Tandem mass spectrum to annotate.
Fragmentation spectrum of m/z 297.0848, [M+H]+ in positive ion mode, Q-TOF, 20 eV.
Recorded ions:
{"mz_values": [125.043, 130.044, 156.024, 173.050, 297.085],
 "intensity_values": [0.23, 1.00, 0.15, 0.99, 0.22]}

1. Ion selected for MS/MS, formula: C12H17N4OS2+
2. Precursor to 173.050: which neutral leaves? C7H8S
3. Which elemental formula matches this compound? C12H16N4OS2
4. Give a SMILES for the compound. c1(C(C)(C)NC(=O)Nc2nnc(CC)s2)cccs1
5. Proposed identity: 3-(5-ethyl-1,3,4-thiadiazol-2-yl)-1-[2-(thiophen-2-yl)propan-2-yl]urea
